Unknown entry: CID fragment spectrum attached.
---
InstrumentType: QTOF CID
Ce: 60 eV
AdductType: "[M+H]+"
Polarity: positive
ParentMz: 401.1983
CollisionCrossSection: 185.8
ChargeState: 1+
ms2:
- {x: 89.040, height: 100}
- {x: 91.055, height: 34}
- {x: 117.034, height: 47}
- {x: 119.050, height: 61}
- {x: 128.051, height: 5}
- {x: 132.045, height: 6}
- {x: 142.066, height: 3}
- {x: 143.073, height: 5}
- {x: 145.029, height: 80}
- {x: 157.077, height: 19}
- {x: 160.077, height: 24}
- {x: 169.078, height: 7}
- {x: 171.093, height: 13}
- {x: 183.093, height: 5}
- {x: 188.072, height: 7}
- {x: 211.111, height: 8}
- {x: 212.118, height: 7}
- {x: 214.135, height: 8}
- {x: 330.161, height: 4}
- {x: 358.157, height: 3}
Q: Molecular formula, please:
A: C24H24N4O2
Q: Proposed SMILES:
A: CN1CC(C(=O)N2CCN(c3cncc4ccccc34)CC2)c2ccccc2C1=O
Q: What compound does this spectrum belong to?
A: 4-[4-(isoquinolin-4-yl)piperazine-1-carbonyl]-2-methyl-1,2,3,4-tetrahydroisoquinolin-1-one
